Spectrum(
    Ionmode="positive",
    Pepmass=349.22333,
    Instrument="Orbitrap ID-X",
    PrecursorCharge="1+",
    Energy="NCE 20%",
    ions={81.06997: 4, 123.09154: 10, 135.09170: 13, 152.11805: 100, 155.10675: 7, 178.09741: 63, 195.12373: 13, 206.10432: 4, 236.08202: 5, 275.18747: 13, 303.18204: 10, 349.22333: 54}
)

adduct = [M+H]+
candidate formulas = C18H28N4O3 (-0.3 ppm), C16H30F2N4S (+0.4 ppm), C18H36O2S2 (+1.1 ppm), C15H29FN4O4 (-3.5 ppm), C18H31ClF2N2 (+4.8 ppm); 12 CHNOPSFCl formulas within 5 ppm
formula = C18H28N4O3
rdbe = 7
smiles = CCOC(=O)C1CCC(NC(=O)N2CCC(c3cnn(C)c3)C2)CC1
